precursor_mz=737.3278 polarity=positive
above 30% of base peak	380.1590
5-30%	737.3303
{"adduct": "[2M+Na]+", "formula": "C19H23N3O4", "instrument": "Bruker timsTOF Pro 2", "collision_energy": "20 eV", "ccs": "263.2"}
